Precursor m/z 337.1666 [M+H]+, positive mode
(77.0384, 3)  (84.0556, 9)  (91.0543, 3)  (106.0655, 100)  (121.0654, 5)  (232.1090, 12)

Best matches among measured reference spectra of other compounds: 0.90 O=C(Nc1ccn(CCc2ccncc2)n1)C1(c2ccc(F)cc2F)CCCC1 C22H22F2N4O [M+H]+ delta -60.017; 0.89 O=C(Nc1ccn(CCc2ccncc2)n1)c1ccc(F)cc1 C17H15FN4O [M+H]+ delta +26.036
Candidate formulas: C19H20N4O2 (+2.1 ppm), C15H28O6S (-4.0 ppm), C11H24F4N4OS (-4.1 ppm), C14H26FN2O4P (-6.2 ppm), C12H25N4O5P (+9.1 ppm); 44 CHNOPSFCl formulas within 10 ppm
Candidate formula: C19H20N4O2
Characteristic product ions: 91.0543 = benzyl/tropylium; 77.0384 = phenyl
Annotation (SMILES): COc1ccccc1CC(=O)Nc1ccn(CCc2ccncc2)n1
MS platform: Bruker timsTOF Pro 2
Which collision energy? 20/40/60 eV combined
Collision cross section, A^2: 169.0
